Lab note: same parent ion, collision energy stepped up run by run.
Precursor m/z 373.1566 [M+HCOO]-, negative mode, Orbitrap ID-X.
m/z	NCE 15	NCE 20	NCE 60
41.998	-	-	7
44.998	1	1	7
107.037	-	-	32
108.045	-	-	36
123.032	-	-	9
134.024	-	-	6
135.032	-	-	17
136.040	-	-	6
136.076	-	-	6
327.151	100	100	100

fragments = 327.151 C19H20FN2O2-, 135.032 C7H5NO2-, 108.045 C6H6NO-, 107.037 C6H5NO-
formula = C19H21FN2O2
smiles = c1[nH]c(=O)cc(C)c1C(=O)N1CCCC(c2ccc(F)cc2)CC1
